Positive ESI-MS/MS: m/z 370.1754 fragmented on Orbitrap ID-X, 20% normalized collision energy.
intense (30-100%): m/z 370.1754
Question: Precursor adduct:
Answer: [M+H]+
Question: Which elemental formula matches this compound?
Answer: C20H23N3O4
Question: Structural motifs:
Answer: amide; methoxy; benzene ring; pyridine; piperazine
Question: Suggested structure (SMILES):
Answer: COc1ccc2nccc(C(=O)N3CCN(C(=O)C4CCCO4)CC3)c2c1
